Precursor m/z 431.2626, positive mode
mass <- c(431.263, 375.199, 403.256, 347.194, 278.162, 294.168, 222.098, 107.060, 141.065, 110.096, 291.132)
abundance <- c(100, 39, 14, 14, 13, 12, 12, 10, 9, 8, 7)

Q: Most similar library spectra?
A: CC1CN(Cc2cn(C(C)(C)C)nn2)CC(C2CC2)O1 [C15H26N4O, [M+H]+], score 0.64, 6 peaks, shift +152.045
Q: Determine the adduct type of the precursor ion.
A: [M+H]+
Q: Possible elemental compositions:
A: C19H30N10O2 (0.0 ppm), C21H33F3N4O2 (-0.6 ppm), C26H38O3S (+2.7 ppm), C22H38O8 (-3.1 ppm); 36 CHNOPSFCl formulas within 5 ppm
Q: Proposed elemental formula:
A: C19H30N10O2
Q: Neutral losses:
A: C4H8 (butene) to 375.199
Q: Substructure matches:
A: carboxylic acid, tertiary amine
Q: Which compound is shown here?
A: BTTAA
Q: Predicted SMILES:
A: CC(C)(C)n1cc(CN(Cc2cn(CC(=O)O)nn2)Cc2cn(C(C)(C)C)nn2)nn1
Q: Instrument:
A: Orbitrap ID-X
Q: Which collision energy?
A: 20% (normalized)
